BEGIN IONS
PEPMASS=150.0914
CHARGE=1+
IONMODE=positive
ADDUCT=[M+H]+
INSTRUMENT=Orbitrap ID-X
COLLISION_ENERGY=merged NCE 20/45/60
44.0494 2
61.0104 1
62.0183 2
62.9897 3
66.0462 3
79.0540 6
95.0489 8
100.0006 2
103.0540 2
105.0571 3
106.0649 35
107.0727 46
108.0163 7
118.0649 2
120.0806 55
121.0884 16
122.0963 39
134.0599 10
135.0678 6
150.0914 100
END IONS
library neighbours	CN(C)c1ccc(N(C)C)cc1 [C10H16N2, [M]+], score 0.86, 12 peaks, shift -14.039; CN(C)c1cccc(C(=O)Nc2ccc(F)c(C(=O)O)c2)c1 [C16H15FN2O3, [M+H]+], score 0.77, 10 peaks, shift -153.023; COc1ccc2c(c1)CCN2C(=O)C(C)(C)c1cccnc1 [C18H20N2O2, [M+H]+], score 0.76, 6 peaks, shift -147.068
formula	C9H11NO
fragments	135.0678 C8H9NO+, 134.0599 C8H8NO+, 122.0963 C8H12N+, 121.0884 C8H11N+, 120.0806 C8H10N+, 107.0727 C7H9N+, 106.0649 C7H8N+, 79.0540 C6H7+
neutral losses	CH3 (a methyl radical) to 135.0678, CO (carbon monoxide) to 122.0963, CH2O (formaldehyde) to 120.0806
class	Benzenoids > Benzene and substituted derivatives > Benzoyl derivatives
smiles	CN(C)c1ccc(C=O)cc1
name	4-(DIMETHYLAMINO)BENZALDEHYDE
